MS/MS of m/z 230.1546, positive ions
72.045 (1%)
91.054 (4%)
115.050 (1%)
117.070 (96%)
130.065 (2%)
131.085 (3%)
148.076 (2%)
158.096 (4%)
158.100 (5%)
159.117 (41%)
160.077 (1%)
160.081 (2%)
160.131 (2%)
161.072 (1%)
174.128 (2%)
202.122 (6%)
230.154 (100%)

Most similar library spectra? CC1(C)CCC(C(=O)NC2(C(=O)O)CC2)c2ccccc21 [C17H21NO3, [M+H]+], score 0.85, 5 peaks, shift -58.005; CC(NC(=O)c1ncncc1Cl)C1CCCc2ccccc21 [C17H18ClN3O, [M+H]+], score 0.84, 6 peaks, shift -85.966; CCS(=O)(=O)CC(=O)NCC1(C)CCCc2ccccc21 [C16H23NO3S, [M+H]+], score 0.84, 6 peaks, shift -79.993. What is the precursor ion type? [M+H-NH3]+. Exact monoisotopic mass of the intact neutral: 246.1732. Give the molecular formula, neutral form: C15H22N2O. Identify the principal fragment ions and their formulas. 202.122 C13H16NO+, 159.117 C12H15+, 117.070 C9H9+. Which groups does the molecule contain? amide; primary amine; benzene ring. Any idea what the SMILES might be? CCCC1c2ccccc2CCN1C(=O)CCN. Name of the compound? 3-amino-1-(1-propyl-1,2,3,4-tetrahydroisoquinolin-2-yl)propan-1-one. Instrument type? Bruker timsTOF Pro 2. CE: 20 eV. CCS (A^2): 153.3.
